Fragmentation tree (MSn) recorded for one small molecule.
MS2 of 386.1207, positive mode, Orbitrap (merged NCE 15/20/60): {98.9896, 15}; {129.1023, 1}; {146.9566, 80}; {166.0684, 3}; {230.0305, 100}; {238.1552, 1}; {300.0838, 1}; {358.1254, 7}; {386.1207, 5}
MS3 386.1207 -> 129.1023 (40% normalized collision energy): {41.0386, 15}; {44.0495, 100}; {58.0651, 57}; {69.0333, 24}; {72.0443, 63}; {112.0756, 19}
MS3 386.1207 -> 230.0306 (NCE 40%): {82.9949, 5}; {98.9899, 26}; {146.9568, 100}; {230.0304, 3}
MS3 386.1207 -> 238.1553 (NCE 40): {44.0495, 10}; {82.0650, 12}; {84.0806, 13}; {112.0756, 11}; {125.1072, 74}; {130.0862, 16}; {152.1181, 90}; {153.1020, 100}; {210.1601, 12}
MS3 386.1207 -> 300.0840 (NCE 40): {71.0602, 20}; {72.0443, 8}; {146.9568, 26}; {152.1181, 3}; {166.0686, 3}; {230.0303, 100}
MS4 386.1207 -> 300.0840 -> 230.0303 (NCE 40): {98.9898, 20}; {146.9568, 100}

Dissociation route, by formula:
C16H24N3O4S2+ -(C10H11NO3S2)-> C6H13N2O+
C16H24N3O4S2+ -(C7H12N2O2)-> C9H12NO2S2+
C16H24N3O4S2+ -(C4H4O2S2)-> C12H20N3O2+
C16H24N3O4S2+ -(C4H6O2)-> C12H18N3O2S2+ -(C3H6N2)-> C9H12NO2S2+
Adduct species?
[M+H]+
What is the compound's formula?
C16H23N3O4S2
Identify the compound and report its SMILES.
CC1(C)C(=O)NCCN1C(=O)C1CCCCN1S(=O)(=O)c1cccs1
